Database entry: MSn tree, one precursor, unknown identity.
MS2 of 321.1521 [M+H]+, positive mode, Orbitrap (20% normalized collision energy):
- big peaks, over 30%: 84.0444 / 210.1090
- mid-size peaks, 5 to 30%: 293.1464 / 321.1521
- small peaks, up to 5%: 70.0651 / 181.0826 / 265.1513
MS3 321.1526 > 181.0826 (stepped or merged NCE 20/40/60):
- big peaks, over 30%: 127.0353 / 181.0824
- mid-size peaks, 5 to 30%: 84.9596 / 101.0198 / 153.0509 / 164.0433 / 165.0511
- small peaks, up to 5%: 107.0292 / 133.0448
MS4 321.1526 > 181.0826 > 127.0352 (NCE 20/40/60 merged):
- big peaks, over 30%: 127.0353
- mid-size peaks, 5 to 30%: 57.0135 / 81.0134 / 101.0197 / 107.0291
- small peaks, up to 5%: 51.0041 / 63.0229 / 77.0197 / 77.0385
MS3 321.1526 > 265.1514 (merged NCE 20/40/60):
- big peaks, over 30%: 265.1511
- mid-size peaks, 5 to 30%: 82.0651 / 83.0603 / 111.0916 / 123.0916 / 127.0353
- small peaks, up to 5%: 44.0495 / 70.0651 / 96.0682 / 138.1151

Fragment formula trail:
C16H19F2N4O+ -(C5H8N4O)-> C11H11F2+ -(C4H6)-> C7H5F2+
C16H19F2N4O+ -(CN2O)-> C15H19F2N2+
{"formula": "C16H18F2N4O", "smiles": "Cn1cc(C(=O)N2CCC(Cc3ccc(F)c(F)c3)CC2)nn1"}
